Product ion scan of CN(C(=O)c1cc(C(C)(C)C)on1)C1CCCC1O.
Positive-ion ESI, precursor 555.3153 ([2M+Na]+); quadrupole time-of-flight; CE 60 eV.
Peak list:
67.0556(2) C5H7+
83.0500(2) C5H7O+
85.0632(5) C5H9O+
96.0800(6) C6H10N+
114.0919(20) C6H12NO+
164.0612(2)
164.0688(2) C7H11NNaO2+
289.1518(100) C14H22N2NaO3+
Ion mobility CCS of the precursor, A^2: 245.5
